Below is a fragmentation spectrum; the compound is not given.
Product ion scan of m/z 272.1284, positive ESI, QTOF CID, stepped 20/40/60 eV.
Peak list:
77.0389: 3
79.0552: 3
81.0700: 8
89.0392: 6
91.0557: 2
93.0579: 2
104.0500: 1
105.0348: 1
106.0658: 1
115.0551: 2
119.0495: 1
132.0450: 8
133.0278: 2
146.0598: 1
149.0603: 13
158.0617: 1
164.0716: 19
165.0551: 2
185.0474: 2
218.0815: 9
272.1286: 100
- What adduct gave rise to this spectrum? [M+H-CH3OH]+
- Formula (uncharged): C17H21NO4
- Functional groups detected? ester, amide, methoxy, benzene ring
- Best-matching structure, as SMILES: COC(=O)c1cc(CNC(=O)C2CC=CCC2)ccc1OC
